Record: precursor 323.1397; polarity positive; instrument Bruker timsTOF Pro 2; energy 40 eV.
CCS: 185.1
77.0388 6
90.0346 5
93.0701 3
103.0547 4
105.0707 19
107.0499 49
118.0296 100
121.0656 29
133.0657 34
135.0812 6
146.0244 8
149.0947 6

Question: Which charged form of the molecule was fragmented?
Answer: [M+H]+
Question: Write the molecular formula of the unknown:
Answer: C19H18N2O3
Question: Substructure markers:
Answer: 77.0388 = phenyl
Question: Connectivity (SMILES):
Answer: CCOc1ccc(C2CC2NC(=O)c2nccc3occc23)cc1
